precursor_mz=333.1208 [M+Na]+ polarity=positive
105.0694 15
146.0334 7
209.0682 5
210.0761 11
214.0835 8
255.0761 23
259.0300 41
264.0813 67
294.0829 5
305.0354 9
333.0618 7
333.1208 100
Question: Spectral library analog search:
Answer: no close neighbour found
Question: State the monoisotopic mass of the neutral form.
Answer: 310.1317
Question: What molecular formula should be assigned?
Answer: C18H18N2O3
Question: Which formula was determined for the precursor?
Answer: C18H18N2NaO3+
Question: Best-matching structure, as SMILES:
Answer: c1ccccc1NC(=O)NCC#CCOc1ccccc1OC
Question: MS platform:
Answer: Orbitrap ID-X
Question: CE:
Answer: NCE 20%
